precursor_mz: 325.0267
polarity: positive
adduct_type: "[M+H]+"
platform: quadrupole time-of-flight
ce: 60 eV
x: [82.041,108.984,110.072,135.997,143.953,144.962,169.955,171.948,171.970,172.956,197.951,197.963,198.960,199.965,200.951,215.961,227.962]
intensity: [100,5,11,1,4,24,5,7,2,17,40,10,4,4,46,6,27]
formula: C13H10Cl2N4O2
smiles: CCn1ncnc1CN1C(=O)c2cc(Cl)c(Cl)cc2C1=O
